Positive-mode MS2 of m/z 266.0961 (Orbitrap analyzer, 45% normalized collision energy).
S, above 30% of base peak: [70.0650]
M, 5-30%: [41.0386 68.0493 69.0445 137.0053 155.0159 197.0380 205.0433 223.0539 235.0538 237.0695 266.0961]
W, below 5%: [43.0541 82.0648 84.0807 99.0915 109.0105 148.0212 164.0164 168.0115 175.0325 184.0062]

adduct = [M+H]+
formula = C12H15N3O2S
smiles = CN(C1=NS(=O)(=O)c2ccccc21)C1CCNC1
